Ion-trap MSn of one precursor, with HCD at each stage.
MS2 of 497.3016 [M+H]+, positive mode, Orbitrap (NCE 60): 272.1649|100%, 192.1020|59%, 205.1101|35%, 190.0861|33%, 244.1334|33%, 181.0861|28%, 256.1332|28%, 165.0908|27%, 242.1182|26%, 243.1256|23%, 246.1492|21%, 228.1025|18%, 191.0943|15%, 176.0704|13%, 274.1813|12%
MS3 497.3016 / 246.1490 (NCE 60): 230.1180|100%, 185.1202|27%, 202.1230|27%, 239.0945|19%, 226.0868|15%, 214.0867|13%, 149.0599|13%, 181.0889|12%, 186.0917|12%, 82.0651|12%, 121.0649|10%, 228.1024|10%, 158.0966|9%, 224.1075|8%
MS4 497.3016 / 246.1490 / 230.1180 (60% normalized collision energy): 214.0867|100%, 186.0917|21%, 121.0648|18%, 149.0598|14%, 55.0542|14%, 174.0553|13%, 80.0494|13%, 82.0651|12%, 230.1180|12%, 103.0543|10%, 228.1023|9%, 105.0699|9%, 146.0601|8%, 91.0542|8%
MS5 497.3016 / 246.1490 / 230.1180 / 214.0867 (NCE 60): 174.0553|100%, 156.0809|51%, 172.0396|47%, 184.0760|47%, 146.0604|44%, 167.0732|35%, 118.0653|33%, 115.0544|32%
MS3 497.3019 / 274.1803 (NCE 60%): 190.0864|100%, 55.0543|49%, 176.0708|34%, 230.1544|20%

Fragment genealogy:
C29H41N2O5+, minus C14H21NO3 gives C15H20NO2+, minus CH4 gives C14H16NO2+, minus CH4 gives C13H12NO2+
C29H41N2O5+, minus C12H17NO3 gives C17H24NO2+
Molecular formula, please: C29H40N2O5. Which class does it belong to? Alkaloids and derivatives > Emetine alkaloids. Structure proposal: CCC1C[N+]2([O-])CCc3cc(OC)c(OC)cc3C2CC1CC1NCCc2cc(OC)c(OC)cc21. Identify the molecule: challenge-213.
